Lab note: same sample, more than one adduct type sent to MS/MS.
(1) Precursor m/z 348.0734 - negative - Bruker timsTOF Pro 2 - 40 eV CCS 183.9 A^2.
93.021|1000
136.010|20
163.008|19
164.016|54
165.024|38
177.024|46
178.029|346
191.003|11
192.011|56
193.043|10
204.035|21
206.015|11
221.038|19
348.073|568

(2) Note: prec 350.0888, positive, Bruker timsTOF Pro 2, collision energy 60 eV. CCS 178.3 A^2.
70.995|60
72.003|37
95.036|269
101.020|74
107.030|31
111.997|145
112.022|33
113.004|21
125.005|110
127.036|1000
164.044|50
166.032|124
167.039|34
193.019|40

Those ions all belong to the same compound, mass 349.0807 from 348.0734 as [M-H]-; 349.0815 from 350.0888 as [M+H]+.
1. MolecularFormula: C15H13F2N5OS
2. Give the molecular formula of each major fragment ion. from the [M+H]+ precursor, 127.036 C7H5F2+
3. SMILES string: Cc1nc(-c2nnc[nH]2)sc1C(=O)N(C)Cc1ccc(F)cc1F
